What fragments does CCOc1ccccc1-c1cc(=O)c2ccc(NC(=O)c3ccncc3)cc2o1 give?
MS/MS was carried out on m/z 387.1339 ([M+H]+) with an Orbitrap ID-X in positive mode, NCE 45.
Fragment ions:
BEGIN PEAKS
'106.0287' '27' (C6H4NO+)
'137.0233' '20'
'241.0607' '45'
'254.0575' '11'
'255.0652' '44'
'283.0966' '33'
'331.1075' '14' (C20H15N2O3+)
'341.0918' '23' (C21H13N2O3+)
'357.0865' '12' (C21H13N2O4+)
'358.0943' '45' (C21H14N2O4+)
'359.1021' '74' (C21H15N2O4+)
'387.1336' '100' (C23H19N2O4+)
END PEAKS
